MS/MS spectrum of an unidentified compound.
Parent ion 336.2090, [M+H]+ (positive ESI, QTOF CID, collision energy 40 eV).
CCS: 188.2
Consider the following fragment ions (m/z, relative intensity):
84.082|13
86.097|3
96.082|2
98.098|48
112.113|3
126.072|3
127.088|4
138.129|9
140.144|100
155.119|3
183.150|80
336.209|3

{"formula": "C18H26FN3O2", "smiles": "CCCCN1CCC(NC(=O)C(=O)Nc2cc(C)ccc2F)CC1", "name": "N-(1-butylpiperidin-4-yl)-N'-(2-fluoro-5-methylphenyl)ethanediamide"}
